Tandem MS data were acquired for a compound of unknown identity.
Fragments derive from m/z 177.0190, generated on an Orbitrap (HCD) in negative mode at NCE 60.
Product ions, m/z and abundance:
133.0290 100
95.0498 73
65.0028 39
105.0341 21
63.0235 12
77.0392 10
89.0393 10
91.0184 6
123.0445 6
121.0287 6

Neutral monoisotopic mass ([M-H]-): 177.0190 + 1.0073 = 178.0263 Da
5 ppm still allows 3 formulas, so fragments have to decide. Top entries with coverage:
C7H8F2OS -0.7 ppm, 61%
C9H6O4 -1.9 ppm, 72%
C4H7ClN4O2 +2.9 ppm, 18%
The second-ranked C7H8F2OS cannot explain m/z 133.0290, whereas C9H6O4 assigns it as C8H5O2-.
Most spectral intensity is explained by C9H6O4; it sits at -1.9 ppm with RDBE 7.
Proposed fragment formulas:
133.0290 C8H5O2-, loss of carbon dioxide (CO2)
105.0341 C7H5O-, loss of C2O3
89.0393 C7H5-, loss of C2O4
Structural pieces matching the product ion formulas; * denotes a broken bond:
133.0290 *c1coc2cccc(O)c12
Our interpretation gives 4-hydroxybenzofuran-3-carboxylic Acid (C9H6O4): c1cc(O)c2c(C(=O)O)coc2c1
